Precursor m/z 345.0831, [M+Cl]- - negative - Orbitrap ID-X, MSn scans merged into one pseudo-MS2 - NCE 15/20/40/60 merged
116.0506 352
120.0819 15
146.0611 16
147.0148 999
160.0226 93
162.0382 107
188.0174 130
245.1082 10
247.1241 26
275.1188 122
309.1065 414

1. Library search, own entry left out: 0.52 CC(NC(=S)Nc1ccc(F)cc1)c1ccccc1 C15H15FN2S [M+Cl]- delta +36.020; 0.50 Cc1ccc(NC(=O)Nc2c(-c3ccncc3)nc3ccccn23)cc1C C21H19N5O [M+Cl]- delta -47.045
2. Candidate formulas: C18H18N2OS (-0.9 ppm), C16H20FO3P (+0.9 ppm), C10H20ClFN6S (-1.8 ppm), C9H18N4O8 (+4.0 ppm), C20H19ClO (+4.0 ppm); 22 CHNOPSFCl formulas within 5 ppm
3. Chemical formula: C18H18N2OS
4. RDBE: 11
5. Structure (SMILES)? Cc1cc(C)cc(NC(=O)CSc2c[nH]c3ccccc23)c1
